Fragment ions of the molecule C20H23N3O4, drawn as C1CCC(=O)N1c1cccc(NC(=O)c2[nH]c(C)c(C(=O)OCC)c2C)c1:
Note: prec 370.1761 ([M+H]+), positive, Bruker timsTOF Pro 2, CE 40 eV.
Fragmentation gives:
mz,intensity
96.082,13
139.024,13
148.038,100
166.051,12
168.103,14
175.149,9
177.108,11
203.079,14
203.085,28
